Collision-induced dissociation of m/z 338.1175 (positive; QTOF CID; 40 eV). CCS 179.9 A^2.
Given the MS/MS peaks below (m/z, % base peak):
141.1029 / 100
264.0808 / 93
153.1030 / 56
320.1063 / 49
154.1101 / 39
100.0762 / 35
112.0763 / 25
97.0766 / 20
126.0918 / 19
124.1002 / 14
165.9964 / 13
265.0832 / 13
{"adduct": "[M+H]+", "formula": "C15H19N3O4S", "smiles": "N#Cc1cccc(S(=O)(=O)N2CCN3CCOCC3(CO)C2)c1", "name": "3-{[9a-(hydroxymethyl)-octahydropyrazino[2,1-c][1,4]oxazin-8-yl]sulfonyl}benzonitrile"}
